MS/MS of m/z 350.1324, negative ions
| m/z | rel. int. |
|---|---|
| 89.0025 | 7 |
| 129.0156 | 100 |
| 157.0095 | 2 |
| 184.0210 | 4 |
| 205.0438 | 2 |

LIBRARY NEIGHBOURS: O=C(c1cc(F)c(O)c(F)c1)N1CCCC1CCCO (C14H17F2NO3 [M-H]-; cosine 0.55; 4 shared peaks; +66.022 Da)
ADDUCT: [M-H]-
CANDIDATE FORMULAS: C17H19F2N3O3 (+0.7 ppm), C12H19F6N3O2 (+4.4 ppm), C9H24ClF2N7OS (-6.5 ppm); 65 CHNOPSFCl formulas within 10 ppm
FORMULA: C17H19F2N3O3
PRECURSOR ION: C17H18F2N3O3-
FRAGMENTS: 129.0156 C6H3F2O-, 89.0025 C6HO-
GROUPS: amide; benzene ring; aryl fluoride
SMILES: O=C(Cc1noc(COc2cc(F)cc(F)c2)n1)NC1CCCCC1
INSTRUMENT: Bruker timsTOF Pro 2
COLLISION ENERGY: 40 eV
CCS: 190.4
